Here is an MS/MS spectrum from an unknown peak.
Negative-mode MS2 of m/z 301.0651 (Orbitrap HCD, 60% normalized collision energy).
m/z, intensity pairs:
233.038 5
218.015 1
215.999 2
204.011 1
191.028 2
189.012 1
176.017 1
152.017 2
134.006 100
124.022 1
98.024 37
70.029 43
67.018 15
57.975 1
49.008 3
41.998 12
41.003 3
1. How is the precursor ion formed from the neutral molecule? [M-H]-
2. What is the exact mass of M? 302.0725
3. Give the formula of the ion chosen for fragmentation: C15H13N2O3S-
4. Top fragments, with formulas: 233.038 C11H9N2O2S-, 98.024 C4H4NO2-, 70.029 C3H4NO-, 67.018 C4H3O-, 41.998 CNO-
5. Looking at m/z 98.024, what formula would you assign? C4H4NO2-
6. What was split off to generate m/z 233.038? C4H4O
7. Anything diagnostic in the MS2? 41.998 = cyanate
8. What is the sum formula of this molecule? C15H14N2O3S
9. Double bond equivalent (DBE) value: 10
10. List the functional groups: amide, alcohol, benzene ring, furan, thiazole
11. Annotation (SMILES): CC(O)(CNC(=O)c1ccc2ncsc2c1)c1ccco1
